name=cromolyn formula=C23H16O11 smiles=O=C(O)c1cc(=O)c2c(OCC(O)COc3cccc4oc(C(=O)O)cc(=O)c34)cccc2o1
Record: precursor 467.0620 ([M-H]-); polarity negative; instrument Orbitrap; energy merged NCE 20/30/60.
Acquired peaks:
over 30% | 379.0810 [C21H15O7-]	187.0392 [C11H7O3-]
5 to 30% | 161.0236 [C9H5O3-]	305.0445	135.0081	143.0494	145.0287 [C9H5O2-]	322.0474	159.0443 [C10H7O2-]	109.0289	91.0183	185.0235 [C11H5O3-]	149.0236	277.0496	213.0183 [C12H5O4-]	148.0159	175.0392 [C10H7O3-]	278.0575	121.0289
up to 5% | 361.0708 [C21H13O6-]
